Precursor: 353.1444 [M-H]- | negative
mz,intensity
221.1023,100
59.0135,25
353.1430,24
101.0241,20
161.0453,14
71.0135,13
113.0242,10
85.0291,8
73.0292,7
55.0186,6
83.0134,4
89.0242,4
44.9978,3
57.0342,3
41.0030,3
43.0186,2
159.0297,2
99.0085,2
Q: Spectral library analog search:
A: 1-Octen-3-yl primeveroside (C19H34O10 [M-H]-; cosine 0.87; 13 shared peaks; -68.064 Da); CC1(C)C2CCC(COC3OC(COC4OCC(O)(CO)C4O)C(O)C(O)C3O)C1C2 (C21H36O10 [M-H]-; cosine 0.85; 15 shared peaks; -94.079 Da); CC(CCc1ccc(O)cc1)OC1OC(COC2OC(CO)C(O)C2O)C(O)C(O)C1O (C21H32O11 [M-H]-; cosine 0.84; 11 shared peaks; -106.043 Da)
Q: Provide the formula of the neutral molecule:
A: C14H26O10
Q: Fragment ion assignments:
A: 221.1023 C9H17O6-; 101.0241 C4H5O3-; 59.0135 C2H3O2-
Q: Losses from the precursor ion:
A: C5H8O4 (an anhydropentose) to 221.1023
Q: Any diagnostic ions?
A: 113.0242 = hexuronic-acid or hexose ring fragment; 59.0135 = acetate or sugar cross-ring ion
Q: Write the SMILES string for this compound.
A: O(CCC)C1OC(CO)C(O)C(O)C1OC1OCC(O)C(O)C1O
Q: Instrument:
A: Orbitrap ID-X
Q: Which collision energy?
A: stepped or merged NCE 20/30/60
